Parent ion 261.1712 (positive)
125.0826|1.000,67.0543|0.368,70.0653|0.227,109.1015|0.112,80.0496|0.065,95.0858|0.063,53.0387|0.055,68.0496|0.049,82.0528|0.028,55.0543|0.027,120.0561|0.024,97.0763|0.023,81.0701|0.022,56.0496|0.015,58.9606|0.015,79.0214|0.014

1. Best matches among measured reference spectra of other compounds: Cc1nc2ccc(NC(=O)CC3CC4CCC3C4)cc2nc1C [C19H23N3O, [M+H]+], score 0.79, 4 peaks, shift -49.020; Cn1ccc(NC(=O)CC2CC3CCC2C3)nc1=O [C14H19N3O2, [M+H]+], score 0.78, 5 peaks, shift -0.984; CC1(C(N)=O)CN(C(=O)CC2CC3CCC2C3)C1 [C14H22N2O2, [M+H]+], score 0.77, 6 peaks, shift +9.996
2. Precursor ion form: [M+H]+
3. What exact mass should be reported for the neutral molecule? 260.1637
4. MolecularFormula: C14H20N4O
5. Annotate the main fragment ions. 125.0826 C5H9N4+; 70.0653 C4H8N+; 67.0543 C5H7+
6. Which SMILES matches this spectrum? O=C(CC1CC2CCC1C2)N1CCCc2n[nH]nc21
7. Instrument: Orbitrap ID-X
8. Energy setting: NCE 60
